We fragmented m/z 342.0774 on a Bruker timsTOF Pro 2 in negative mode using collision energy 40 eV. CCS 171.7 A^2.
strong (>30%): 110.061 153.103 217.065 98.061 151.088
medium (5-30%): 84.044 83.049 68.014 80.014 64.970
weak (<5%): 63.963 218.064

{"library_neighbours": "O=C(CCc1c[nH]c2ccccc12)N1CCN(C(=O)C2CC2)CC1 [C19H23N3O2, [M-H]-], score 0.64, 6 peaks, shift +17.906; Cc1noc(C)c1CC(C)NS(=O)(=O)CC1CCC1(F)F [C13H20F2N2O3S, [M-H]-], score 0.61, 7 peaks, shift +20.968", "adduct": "[M-H]-", "candidate_formulas": "C7H18F4N5O2PS (-2.4 ppm), C13H17N3O6S (+2.5 ppm), C10H21N3O6S2 (-7.3 ppm), C10H19Cl2N5O4 (+9.5 ppm); 87 CHNOPSFCl formulas within 10 ppm", "formula": "C13H17N3O6S", "fragments": "217.065 C8H13N2O3S-, 153.103 C8H13N2O-, 151.088 C8H11N2O-, 110.061 C6H8NO-, 98.061 C5H8NO-", "groups": "carboxylic acid, amide, sulfonamide, piperazine", "smiles": "O=C(O)C1(C(=O)N2CCN(S(=O)(=O)Cc3ccon3)CC2)CC1"}
